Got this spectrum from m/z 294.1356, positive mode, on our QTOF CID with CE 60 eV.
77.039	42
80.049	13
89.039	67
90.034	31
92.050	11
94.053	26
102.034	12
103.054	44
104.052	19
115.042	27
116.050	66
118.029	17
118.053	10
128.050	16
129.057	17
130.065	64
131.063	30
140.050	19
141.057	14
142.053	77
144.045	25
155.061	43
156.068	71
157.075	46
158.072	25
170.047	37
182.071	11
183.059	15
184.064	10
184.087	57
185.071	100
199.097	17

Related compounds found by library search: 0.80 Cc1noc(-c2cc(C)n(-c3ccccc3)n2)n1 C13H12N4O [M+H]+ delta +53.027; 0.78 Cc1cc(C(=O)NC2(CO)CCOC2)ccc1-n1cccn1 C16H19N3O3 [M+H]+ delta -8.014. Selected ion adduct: [M+H]+. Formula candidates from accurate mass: C8H17ClFN9 (+1.3 ppm), C13H16FN5O2 (-1.6 ppm), C16H15N5O (+2.3 ppm), C8H19F4N5S (-4.8 ppm), C13H19N5OS (-9.2 ppm); 23 CHNOPSFCl formulas within 10 ppm. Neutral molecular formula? C16H15N5O. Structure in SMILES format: Cc1cc(Nc2ccc(Oc3ccc(C)nn3)cc2)ncn1.
